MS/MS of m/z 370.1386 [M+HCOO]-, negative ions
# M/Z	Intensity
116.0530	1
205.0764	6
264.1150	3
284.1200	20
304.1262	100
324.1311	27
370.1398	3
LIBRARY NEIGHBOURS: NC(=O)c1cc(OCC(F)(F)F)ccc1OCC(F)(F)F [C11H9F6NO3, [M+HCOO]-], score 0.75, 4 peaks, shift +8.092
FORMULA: C16H18F3N3O
NEUTRAL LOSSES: CH2O2 (formic acid from the adduct) to 324.1311
SMILES: CC(=O)NC1CCC(C(F)(F)F)N(Cc2cccc(C#N)c2)C1
INSTRUMENT: Bruker timsTOF Pro 2
COLLISION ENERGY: 20 eV
CCS: 189.0
